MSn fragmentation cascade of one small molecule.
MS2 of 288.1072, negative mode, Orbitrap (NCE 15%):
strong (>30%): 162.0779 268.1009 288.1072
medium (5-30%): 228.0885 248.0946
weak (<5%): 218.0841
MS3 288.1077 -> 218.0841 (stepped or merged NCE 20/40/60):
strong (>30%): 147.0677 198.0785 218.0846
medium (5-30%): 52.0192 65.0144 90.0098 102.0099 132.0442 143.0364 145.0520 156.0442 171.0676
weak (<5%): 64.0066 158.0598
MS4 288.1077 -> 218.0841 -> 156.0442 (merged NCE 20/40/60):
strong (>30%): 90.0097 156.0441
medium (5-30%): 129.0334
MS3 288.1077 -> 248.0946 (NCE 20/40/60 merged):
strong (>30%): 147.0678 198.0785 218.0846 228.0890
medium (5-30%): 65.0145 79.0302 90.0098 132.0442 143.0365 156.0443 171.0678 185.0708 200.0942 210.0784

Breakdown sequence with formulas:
C11H13F3N5O- -(CH4F2O)-> C10H9FN5- -(C2H5FN)-> C8H4N4-
C11H13F3N5O- -(F2H2)-> C11H11FN5O-
Note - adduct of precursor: [M-H]-
What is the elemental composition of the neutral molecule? C11H14F3N5O
Which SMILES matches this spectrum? c1(NC(CO)CC(F)(F)F)nc(C)nc2c1cnn2C
